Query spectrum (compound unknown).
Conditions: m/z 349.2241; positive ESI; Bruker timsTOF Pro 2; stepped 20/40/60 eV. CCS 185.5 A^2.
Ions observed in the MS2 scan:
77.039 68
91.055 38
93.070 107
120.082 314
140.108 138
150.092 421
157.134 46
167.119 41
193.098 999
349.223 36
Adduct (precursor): [M+H]+. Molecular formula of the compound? C18H28N4O3. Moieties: lactam; methoxy; urea; pyridine. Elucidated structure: COc1c(C)cnc(CNC(=O)NCCN2CCCCCC2=O)c1C. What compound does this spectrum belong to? 3-[(4-methoxy-3,5-dimethylpyridin-2-yl)methyl]-1-[2-(2-oxoazepan-1-yl)ethyl]urea.
